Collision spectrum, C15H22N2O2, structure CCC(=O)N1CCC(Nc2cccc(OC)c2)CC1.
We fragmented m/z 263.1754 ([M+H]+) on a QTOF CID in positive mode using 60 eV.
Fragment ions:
# Tall
84.0811
# Medium
93.0572, 81.0574, 77.0390, 80.0508, 109.0538, 92.0496, 67.0553, 118.0667, 82.0657, 65.0394, 92.0261, 106.0662
# Short
107.0487, 124.0760, 110.0486, 136.0755
Collision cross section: 161.9
